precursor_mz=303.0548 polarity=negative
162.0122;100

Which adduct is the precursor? [M-H]-
Formula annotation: C15H13ClN2O3
Annotated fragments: 162.0122 C9H5ClN-
m/z 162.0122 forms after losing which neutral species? C6H7NO3
Identify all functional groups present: carboxylic acid, amide, benzene ring, pyridine, aryl chloride
Which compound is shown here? 2-[1-(7-chloroquinolin-4-yl)-N-cyclopropylformamido]acetic acid
Putative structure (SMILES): c1cc2c(C(=O)N(CC(=O)O)C3CC3)ccnc2cc1Cl
Instrument: Orbitrap ID-X
Which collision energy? 60% (normalized)
